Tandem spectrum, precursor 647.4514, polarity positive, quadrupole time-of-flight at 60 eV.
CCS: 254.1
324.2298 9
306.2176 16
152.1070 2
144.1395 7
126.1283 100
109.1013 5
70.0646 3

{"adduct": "[2M+H]+", "formula": "C17H29N3O3", "smiles": "Cc1noc(C)c1CCCNC(=O)N1CC(C)(C)OC(C)(C)C1"}
